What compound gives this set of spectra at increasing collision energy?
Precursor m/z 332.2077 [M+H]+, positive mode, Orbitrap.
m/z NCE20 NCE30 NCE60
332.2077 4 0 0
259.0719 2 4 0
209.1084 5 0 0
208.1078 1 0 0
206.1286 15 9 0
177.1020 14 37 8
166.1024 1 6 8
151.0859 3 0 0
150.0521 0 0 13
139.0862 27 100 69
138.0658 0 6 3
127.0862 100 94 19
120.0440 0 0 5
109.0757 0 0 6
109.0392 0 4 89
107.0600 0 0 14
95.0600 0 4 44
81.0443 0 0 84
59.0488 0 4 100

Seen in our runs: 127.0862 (C6H11N2O+) tops the low-energy scan, 59.0488 (C3H7O+) tops the high-energy scan.
- Which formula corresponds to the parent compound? C17H25N5O2
- Library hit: 1-cyclopentyl-N-{[1-(2-methoxyethyl)-1H-pyrazol-4-yl]methyl}-5-methyl-1H-pyrazole-4-carboxamide
- Assigned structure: C1CCC(n2ncc(C(=O)NCc3cnn(CCOC)c3)c2C)C1
